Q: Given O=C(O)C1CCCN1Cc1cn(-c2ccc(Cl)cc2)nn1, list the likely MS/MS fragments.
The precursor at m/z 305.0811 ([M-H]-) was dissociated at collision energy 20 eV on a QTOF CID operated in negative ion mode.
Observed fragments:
over 30%	114.056 [C5H8NO2-]
5 to 30%	124.076; 150.009; 233.088
CCS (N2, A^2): 179.9
